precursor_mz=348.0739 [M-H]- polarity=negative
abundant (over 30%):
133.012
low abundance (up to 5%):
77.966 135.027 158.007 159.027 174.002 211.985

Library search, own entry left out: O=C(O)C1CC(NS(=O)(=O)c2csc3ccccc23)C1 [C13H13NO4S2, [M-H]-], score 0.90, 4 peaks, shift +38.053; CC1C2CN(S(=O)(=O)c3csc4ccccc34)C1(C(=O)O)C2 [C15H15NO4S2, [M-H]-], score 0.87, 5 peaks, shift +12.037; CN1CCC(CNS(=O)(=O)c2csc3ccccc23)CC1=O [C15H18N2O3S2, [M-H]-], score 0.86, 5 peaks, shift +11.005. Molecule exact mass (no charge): 349.0806. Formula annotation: C17H19NO3S2. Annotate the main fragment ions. 133.012 C8H5S-. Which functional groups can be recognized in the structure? sulfonamide, benzene ring, thiophene. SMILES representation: O=S(=O)(NC1C2CCOC2C12CCC2)c1csc2ccccc12. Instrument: Bruker timsTOF Pro 2. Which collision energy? 60 eV. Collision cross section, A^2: 176.7.
